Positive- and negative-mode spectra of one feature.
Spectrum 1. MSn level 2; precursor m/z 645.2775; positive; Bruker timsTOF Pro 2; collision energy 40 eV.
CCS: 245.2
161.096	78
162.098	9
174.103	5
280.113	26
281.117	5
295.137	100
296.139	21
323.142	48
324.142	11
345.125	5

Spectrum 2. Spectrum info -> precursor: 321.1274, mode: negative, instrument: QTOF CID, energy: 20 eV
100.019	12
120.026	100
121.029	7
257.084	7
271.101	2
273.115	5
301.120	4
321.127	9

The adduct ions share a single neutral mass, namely 322.1351 from 645.2775 as [2M+H]+, 322.1347 from 321.1274 as [M-H]-.
Formula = C17H15FN6
Fragments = from the [M-H]- precursor, 301.120 C17H13N6-; 257.084 C16H9N4-; 120.026 C7H3FN-; 100.019 C7H2N-
Smiles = Cc1ccc(NCc2cc(C#N)ccc2F)cc1-n1nnnc1C
Name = 4-fluoro-3-({[4-methyl-3-(5-methyl-1H-1,2,3,4-tetrazol-1-yl)phenyl]amino}methyl)benzonitrile
